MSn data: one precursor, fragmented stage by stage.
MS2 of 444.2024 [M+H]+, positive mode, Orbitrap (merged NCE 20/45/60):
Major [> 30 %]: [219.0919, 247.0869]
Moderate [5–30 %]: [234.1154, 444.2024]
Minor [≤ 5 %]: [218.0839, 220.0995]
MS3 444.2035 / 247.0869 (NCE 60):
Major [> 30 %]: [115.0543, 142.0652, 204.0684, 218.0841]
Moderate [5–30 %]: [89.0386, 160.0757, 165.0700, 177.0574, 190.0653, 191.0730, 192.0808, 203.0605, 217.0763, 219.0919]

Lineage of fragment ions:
C25H26N5O3+, minus C9H15N3O2 gives C16H11N2O+
1. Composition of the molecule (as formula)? C25H25N5O3
2. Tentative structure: Cc1ccc2nc(-c3cccnc3)cc(C(=O)N3CCCC3CC3(C)NC(=O)NC3=O)c2c1
